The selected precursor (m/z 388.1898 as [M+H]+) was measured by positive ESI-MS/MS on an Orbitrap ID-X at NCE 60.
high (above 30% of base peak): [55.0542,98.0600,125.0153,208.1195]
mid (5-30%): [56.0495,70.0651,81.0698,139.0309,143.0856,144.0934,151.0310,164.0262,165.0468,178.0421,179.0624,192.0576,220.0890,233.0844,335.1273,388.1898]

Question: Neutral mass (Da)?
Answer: 387.1826
Question: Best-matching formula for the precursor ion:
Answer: C20H27ClN5O+
Question: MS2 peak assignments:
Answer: 208.1195 C9H14N5O+, 98.0600 C5H8NO+, 55.0542 C4H7+
Question: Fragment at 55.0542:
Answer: C4H7+
Question: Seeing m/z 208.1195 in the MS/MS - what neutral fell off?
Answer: C11H13Cl
Question: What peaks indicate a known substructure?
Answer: 125.0153 = chlorobenzyl; 70.0651 = pyrrolinium (proline/pyrrolidine immonium)
Question: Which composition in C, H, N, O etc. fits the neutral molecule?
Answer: C20H26ClN5O
Question: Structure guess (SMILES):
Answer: Cn1c(C(=O)N2CCCC2)nnc1N1CCC(C)(c2cccc(Cl)c2)CC1
